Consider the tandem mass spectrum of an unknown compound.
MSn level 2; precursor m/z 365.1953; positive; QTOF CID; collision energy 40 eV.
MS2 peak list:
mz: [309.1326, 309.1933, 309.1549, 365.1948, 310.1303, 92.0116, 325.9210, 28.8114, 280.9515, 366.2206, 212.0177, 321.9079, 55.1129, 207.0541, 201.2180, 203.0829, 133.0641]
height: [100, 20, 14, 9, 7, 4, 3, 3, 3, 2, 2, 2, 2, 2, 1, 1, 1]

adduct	[M+Na]+
formula	C19H26N4O2
smiles	CCCOc1ccc2c(c1)CCN(C(=O)c1cn(C(C)(C)C)nn1)C2
name	2-(1-tert-butyl-1H-1,2,3-triazole-4-carbonyl)-6-propoxy-1,2,3,4-tetrahydroisoquinoline
